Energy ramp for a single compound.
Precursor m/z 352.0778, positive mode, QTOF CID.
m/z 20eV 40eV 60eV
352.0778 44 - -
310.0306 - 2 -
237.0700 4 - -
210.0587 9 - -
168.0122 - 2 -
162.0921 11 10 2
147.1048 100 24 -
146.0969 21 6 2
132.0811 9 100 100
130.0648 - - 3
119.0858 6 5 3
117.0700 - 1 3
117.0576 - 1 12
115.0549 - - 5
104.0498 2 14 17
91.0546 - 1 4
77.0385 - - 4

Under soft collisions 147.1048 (C10H13N+) leads; under hard collisions 132.0811 (C9H10N+) leads.
What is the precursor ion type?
[M+H]+
Write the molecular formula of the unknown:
C17H18ClNO3S
Propose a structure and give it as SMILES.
COc1ccc(Cl)cc1S(=O)(=O)N1c2ccccc2CCC1C
